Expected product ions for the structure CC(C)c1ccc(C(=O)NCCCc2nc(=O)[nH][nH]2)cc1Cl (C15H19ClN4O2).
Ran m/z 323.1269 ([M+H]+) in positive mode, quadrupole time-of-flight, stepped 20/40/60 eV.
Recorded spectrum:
Big peaks (above 30% of base peak) at m/z 181.043 [C10H10ClO+].
Mid-size peaks (5-30%) at m/z 323.128 [C15H20ClN4O2+], 125.016 [C7H6Cl+], 115.055 [C9H7+], 117.071 [C9H9+].
Small peaks (below 5%) at m/z 126.067 [C5H8N3O+], 153.047 [C9H10Cl+].
Ion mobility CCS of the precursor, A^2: 185.9
